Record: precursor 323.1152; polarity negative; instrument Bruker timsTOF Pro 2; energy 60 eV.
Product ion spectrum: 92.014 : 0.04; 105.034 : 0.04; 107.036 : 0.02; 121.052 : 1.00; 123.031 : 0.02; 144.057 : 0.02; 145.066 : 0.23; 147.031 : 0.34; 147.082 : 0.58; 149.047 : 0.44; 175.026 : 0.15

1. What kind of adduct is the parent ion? [M-H]-
2. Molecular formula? C17H16N4O3
3. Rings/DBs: 12
4. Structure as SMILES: Cc1cc2c(cc1C)OC(C(=O)Nc1nnc(-c3ccoc3)[nH]1)C2
